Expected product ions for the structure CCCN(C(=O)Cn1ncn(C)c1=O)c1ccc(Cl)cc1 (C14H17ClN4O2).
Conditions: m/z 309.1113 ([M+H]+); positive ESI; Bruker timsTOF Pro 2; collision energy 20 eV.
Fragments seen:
mass | int | assignment
----- | ----- | -----
112.0513 | 100 | C4H6N3O+
140.0463 | 25 | C5H6N3O2+
170.0736 | 2 | C9H13ClN+
182.0735 | 4 | C10H13ClN+
309.1117 | 24 | C14H18ClN4O2+
